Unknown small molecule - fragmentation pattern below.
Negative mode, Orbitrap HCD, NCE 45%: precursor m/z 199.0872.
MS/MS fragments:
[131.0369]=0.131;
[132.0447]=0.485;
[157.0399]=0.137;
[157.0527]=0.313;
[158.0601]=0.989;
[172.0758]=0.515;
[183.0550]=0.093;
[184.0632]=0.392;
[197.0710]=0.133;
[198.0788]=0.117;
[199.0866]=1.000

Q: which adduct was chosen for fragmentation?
[M-H]-
Determine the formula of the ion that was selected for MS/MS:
C12H11N2O-
Main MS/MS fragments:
184.0632 C11H8N2O-, 183.0550 C11H7N2O-, 172.0758 C11H10NO-, 158.0601 C10H8NO-, 157.0527 C10H7NO-, 157.0399 C9H5N2O-, 132.0447 C8H6NO-, 131.0369 C8H5NO-
Q: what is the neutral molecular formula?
C12H12N2O
What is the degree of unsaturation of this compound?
8
State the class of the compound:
Harmala alkaloids
Structural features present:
phenol, benzene ring, indole
Structural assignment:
CC1=NCCc2c1[nH]c1cc(O)ccc21
What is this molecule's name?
harmalol
